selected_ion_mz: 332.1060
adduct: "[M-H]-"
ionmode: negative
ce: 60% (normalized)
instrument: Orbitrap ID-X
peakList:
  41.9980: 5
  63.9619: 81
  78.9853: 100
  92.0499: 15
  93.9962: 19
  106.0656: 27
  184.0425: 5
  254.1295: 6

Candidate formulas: C13H17F2N3O5 (-1.1 ppm), C12H23F3NO2PS (-1.9 ppm), C16H19N3O3S (-4.3 ppm); 32 CHNOPSFCl formulas within 5 ppm
Composition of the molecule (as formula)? C16H19N3O3S
Which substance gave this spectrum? 2-[4-methyl(methylsulfonyl)anilino]-N-(4-pyridinylmethyl)acetamide
Canonical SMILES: Cc1ccc(N(CC(=O)NCc2ccncc2)S(C)(=O)=O)cc1
